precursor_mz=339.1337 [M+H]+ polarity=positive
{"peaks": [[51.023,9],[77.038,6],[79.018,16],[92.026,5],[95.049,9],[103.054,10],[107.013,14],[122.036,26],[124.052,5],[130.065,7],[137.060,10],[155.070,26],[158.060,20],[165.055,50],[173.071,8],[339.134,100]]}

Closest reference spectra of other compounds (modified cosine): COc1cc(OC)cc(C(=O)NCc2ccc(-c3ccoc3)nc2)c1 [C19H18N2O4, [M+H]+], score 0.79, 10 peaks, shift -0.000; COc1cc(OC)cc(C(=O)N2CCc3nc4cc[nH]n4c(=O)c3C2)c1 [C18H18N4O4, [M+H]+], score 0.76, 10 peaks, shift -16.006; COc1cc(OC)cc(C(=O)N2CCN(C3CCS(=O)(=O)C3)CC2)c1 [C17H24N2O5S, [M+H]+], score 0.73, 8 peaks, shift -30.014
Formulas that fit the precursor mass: C19H18N2O4 (-0.7 ppm), C12H15F5N6 (-4.2 ppm), C8H21ClF2N6O4 (-4.9 ppm); 35 CHNOPSFCl formulas within 5 ppm
Assigned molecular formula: C19H18N2O4
Note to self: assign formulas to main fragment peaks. 165.055 C9H9O3+, 158.060 C10H8NO+, 137.060 C8H9O2+, 122.036 C7H6O2+, 95.049 C6H7O+
Which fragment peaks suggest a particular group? 77.038 = phenyl
Substructures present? amide; methoxy; benzene ring; pyridine; furan
Propose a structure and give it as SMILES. c1ccc(-c2cncc(CNC(=O)c3cc(OC)cc(OC)c3)c2)o1
Which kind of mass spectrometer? Orbitrap ID-X, MSn scans merged into one pseudo-MS2
CE: merged NCE 20/40/45/60
